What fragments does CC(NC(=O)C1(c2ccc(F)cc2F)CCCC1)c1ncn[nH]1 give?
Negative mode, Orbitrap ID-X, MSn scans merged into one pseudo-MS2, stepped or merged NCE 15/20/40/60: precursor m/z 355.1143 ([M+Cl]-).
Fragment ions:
(41.9984 33)
(94.0409 297)
(121.0521 52)
(149.0282 46)
(150.0361 85)
(175.0439 35)
(177.0721 94)
(186.0724 23)
(204.0830 1000)
(299.1308 379)
(319.1374 927)
(355.1141 94)
